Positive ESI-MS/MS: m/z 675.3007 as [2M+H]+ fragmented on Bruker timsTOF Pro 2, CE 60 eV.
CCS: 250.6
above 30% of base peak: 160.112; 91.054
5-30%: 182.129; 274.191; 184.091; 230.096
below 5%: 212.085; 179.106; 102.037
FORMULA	C16H23N3O3S
SMILES	O=C(C1CCCN1S(=O)(=O)Cc1ccccc1)N1CCNCC1
